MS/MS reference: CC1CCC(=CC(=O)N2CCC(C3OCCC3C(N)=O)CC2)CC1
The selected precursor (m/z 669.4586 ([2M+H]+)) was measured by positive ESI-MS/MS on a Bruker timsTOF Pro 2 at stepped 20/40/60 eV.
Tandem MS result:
109.101:3
137.097:8
182.118:3
199.145:24
335.234:100
Collision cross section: 269.9
